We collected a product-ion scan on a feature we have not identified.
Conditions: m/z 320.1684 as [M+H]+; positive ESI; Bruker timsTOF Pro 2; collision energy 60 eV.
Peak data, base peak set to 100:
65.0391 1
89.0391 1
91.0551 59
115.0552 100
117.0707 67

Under [M+H]+, neutral M equals 320.1684 - 1.0073 = 319.1611 Da.
We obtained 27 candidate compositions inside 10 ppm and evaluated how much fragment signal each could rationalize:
C16H19F2N5 +0.9 ppm, 100%
C18H25NO2S +1.6 ppm, 100%
C13H20F3N5O -2.7 ppm, 100%
C11H22FN7OS +6.5 ppm, 100%
C18H22FNO3 +8.6 ppm, 100%
Coverage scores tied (C18H25NO2S, C16H19F2N5); formula set to C18H25NO2S (+1.6 ppm, RDBE 7).
Product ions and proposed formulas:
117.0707 C9H9+, loss of C9H17NO2S
115.0552 C9H7+, loss of C9H19NO2S
91.0551 C7H7+, loss of C11H19NO2S; benzyl/tropylium
Result: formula C18H25NO2S, SMILES CC1CCN(C(=O)C(C)S(=O)CC=Cc2ccccc2)CC1
